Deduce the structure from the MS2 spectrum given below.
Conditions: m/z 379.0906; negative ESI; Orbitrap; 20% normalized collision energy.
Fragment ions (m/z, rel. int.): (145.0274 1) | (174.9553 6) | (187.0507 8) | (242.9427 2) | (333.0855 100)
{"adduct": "[M+HCOO]-", "fragments": "333.0855 C17H12F3N2O2-, 187.0507 C10H7N2O2-", "neutral_losses": "CH2O2 (formic acid from the adduct) to 333.0855", "formula": "C17H13F3N2O2", "smiles": "CN1C(=O)Cc2cc(NC(=O)c3ccccc3C(F)(F)F)ccc21"}
